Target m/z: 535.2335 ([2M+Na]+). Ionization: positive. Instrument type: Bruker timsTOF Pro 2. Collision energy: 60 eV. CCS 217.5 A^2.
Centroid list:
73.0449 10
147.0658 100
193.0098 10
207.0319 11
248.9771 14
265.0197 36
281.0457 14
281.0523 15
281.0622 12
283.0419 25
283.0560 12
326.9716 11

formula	C15H16N2O2
smiles	CCC(=O)NCc1ccc(Oc2ccccc2)nc1
